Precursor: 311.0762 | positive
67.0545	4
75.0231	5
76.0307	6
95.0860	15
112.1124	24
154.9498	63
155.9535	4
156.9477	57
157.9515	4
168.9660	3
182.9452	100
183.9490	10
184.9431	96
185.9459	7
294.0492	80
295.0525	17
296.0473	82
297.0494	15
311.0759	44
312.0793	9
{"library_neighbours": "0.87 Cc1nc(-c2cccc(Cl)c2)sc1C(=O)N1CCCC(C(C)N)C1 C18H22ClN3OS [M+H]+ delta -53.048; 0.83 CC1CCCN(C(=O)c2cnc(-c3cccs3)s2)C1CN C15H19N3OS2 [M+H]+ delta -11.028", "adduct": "[M+H]+", "formula": "C14H19BrN2O", "precursor_ion": "C14H20BrN2O+", "neutral_losses": "H3N (ammonia) to 294.0492", "smiles": "CC1CCCN(C(=O)c2ccccc2Br)C1CN", "instrument": "Bruker timsTOF Pro 2", "collision_energy": "20/40/60 eV combined", "ccs": "161.4"}
